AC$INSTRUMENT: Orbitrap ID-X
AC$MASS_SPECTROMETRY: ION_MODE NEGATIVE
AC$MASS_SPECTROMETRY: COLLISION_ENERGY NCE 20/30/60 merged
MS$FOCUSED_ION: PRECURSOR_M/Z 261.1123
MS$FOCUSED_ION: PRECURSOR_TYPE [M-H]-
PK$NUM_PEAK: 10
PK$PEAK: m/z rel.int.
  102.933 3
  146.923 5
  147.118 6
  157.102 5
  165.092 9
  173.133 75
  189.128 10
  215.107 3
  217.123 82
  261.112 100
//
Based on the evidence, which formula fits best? C15H18O4. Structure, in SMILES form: C12COC(=O)C(=C)C13CC(C)(C)CC3C=C2C(=O)O. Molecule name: pentalenolactone E.
